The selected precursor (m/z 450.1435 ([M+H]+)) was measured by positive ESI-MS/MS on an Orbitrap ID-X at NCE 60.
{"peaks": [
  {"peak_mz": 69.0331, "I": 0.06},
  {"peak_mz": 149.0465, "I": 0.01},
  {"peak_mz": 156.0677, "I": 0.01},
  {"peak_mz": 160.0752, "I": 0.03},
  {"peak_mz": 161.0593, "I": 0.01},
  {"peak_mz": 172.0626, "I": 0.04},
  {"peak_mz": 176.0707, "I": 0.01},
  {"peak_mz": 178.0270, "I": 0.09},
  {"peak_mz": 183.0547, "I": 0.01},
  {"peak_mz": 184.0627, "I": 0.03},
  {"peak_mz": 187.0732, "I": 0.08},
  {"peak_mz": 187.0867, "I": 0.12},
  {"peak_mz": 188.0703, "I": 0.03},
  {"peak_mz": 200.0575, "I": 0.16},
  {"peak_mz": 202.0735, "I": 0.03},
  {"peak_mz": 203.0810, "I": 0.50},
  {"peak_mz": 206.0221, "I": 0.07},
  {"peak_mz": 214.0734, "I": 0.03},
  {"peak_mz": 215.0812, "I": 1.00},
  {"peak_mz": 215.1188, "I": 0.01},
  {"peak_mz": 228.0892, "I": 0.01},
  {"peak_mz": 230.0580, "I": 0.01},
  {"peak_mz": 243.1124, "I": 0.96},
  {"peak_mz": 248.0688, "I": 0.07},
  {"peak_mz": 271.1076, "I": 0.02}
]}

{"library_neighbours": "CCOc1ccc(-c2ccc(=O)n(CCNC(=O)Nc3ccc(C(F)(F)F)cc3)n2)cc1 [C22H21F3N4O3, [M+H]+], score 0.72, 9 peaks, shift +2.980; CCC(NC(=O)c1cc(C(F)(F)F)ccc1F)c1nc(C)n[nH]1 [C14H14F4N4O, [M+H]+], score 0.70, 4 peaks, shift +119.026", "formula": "C22H19F4N3O3", "fragments": "248.0688 C11H10F4NO+, 243.1124 C14H15N2O2+, 215.0812 C12H11N2O2+, 206.0221 C8H4F4NO+, 203.0810 C11H11N2O2+, 200.0575 C11H8N2O2+, 187.0867 C11H11N2O+, 178.0270 C7H4F4N+", "smiles": "COc1ccc(-c2ccc(=O)n(CCCC(=O)Nc3ccc(F)c(C(F)(F)F)c3)n2)cc1"}
